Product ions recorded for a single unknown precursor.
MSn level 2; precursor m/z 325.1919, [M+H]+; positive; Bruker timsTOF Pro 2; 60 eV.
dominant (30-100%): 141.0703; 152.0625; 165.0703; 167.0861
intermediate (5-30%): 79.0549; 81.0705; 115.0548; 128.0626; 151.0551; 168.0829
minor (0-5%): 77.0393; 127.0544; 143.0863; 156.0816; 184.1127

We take [M+H]+, so the intact neutral weighs 325.1919 - 1.0073 = 324.1846 Da.
My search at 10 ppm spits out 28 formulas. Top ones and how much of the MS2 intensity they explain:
C20H24N2O2 +2.6 ppm, 95%
C10H22F2N8O2 +3.8 ppm, 66%
C13H21FN8O +7.4 ppm, 73%
C15H22F2N6 -8.6 ppm, 69%
C25H24 -9.8 ppm, 94%
Peak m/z 184.1127 is consistent with C13H14N+, a subformula of C20H24N2O2 but not of C25H24.
Formula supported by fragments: C20H24N2O2, +2.6 ppm, RDBE 10.
How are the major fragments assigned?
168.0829 C12H10N+, loss of C8H15NO2
167.0861 C13H11+, loss of C7H14N2O2
165.0703 C13H9+, loss of C7H16N2O2
152.0625 C12H8+, loss of C8H17N2O2
141.0703 C11H9+, loss of C9H16N2O2
128.0626 C10H8+, loss of C10H17N2O2
81.0705 C6H9+, loss of C14H16N2O2
Possible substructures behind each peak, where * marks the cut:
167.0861 *C1CC1c1ccc2ccccc2c1
165.0703 *C1CC1c1ccc2ccccc2c1
152.0625 *CC(*)c1ccc2ccccc2c1
141.0703 *C(*)c1ccc2ccccc2c1
Taken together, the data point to O=C(NC1CCCOCC1)NC1CC1c1ccc2ccccc2c1 (C20H24N2O2).
